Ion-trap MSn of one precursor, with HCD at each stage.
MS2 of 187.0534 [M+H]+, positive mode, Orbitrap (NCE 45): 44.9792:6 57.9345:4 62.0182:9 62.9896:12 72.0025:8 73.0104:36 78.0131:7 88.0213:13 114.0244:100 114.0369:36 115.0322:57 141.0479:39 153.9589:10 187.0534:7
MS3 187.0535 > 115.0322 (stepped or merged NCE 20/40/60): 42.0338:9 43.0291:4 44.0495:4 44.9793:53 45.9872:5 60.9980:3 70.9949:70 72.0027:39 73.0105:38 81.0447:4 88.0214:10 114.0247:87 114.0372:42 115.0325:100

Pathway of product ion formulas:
C7H11N2O2S+ -(C3H4O2)-> C4H7N2S+
Formula: C7H10N2O2S
Smiles: CC(Nc1nc(C)cs1)C(=O)O
Name: 2-[(4-methyl-1,3-thiazol-2-yl)amino]propanoic acid
